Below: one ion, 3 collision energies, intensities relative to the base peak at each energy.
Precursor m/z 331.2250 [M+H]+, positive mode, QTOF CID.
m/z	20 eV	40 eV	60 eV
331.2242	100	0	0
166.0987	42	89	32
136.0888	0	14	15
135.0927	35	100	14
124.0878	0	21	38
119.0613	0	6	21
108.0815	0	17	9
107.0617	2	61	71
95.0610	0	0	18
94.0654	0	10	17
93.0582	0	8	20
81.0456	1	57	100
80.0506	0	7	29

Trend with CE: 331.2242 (C17H27N6O+) dominant early, 81.0456 (C4H5N2+) dominant late.
{"fragments": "166.0987 C8H12N3O+, 136.0888 C7H10N3+, 135.0927 C8H11N2+, 124.0878 C6H10N3+, 119.0613 C7H7N2+, 108.0815 C7H10N+, 107.0617 C6H7N2+, 95.0610 C5H7N2+", "formula": "C17H26N6O", "smiles": "Cc1n[nH]c(C2CCOC2CN(C)Cc2ccnn2CC2CC2)n1"}
